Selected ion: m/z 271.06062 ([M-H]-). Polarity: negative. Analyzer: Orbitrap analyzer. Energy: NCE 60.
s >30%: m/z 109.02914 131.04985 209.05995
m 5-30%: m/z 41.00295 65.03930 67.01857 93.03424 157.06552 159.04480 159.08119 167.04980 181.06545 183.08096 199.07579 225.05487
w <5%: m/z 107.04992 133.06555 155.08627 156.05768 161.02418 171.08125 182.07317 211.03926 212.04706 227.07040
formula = C15H12O5
smiles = Cc1cc(O)c2c(c1)C(=O)OC2c1c(O)cccc1O
name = 3-(2,6-dihydroxyphenyl)-4-hydroxy-6-methyl-3H-2-benzofuran-1-one
